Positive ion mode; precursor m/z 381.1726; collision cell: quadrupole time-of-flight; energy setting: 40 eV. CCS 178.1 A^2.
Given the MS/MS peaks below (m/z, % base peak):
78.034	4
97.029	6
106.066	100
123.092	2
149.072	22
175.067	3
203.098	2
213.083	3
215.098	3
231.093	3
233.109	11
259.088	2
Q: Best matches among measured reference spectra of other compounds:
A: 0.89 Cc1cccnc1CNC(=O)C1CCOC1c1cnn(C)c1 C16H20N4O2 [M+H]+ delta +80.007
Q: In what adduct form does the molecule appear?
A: [M+H]+
Q: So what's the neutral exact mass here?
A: 380.1649
Q: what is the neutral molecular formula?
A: C21H21FN4O2
Q: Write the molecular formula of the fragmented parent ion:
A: C21H22FN4O2+
Q: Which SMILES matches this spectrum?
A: CC(NC(=O)C1CCOC1c1cnn(-c2ccccc2F)c1)c1ccccn1
Q: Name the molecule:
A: (2S,3S)-2-[1-(2-fluorophenyl)-1H-pyrazol-4-yl]-N-[1-(pyridin-2-yl)ethyl]oxolane-3-carboxamide
